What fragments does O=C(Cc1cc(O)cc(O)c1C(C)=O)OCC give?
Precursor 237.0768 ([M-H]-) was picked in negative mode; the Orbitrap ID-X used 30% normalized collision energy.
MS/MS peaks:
tall, > 30 %: 147.0443 191.0339 193.0859 195.0652 237.0757. medium, 5–30 %: 123.0444 149.0235 221.0445.
